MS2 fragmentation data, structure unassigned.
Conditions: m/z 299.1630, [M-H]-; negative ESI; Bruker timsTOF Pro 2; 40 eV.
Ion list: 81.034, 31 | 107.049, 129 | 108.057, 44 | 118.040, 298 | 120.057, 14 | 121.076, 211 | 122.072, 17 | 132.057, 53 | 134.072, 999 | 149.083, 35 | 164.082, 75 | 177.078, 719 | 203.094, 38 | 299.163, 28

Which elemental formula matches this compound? C15H20N6O. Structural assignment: CCc1nnc(C)cc1C(=O)N1CCCCC1c1nc[nH]n1.
